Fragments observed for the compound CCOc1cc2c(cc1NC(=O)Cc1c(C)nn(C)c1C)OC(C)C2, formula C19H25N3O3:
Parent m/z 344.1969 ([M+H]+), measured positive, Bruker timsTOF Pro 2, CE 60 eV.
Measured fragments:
strong (>30%): 123.093 [C7H11N2+]
medium (5-30%): 82.066 148.077 [C9H10NO+] 151.087 [C8H11N2O+] 164.072 [C9H10NO2+] 165.079 [C9H11NO2+]
weak (<5%): 68.050 94.066 [C6H8N+] 109.077 [C6H9N2+] 138.056 147.045 [C9H7O2+]
